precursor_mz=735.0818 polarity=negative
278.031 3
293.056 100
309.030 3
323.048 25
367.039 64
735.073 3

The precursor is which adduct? [2M-H]-. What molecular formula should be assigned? C16H11F3N2O3S. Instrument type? Bruker timsTOF Pro 2. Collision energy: 20/40/60 eV combined. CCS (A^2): 229.8.
